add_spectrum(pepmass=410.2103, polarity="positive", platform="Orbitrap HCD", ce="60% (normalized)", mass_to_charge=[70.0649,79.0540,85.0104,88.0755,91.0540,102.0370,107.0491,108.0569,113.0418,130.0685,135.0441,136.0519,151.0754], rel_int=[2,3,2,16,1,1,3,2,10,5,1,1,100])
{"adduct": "[M+H]+", "neutral_mass": "409.2035", "precursor_ion": "C20H32N3O4S+", "fragments": "151.0754 C9H11O2+, 113.0418 C6H9S+, 88.0755 C4H10NO+", "diagnostic_ions": "107.0491 = hydroxybenzyl", "formula": "C20H31N3O4S", "rdbe": "7", "groups": "methoxy, tertiary amine, urea, thioether, benzene ring, morpholine", "smiles": "COc1ccc(CNC(=O)NCC2(N3CCOCC3)CCSCC2)cc1OC"}
